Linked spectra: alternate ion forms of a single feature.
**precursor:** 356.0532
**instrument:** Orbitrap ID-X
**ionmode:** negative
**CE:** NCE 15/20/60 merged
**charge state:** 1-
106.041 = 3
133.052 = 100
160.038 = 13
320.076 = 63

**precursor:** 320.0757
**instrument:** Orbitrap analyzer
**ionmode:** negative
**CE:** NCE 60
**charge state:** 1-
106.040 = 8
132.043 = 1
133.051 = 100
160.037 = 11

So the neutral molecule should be 321.0838 from 356.0532 as [M+Cl]-, 321.0830 from 320.0757 as [M-H]-.
Deduce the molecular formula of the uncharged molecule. C14H10F3N5O
Annotate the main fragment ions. from the [M-H]- precursor, 160.037 C7H5F3N-; 133.051 C6H5N4-
Enter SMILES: O=C(Nc1cccc(C(F)(F)F)c1)Nc1cccn2ncnc12
What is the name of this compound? 3-{[1,2,4]TRIAZOLO[1,5-A]PYRIDIN-8-YL}-1-[3-(TRIFLUOROMETHYL)PHENYL]UREA
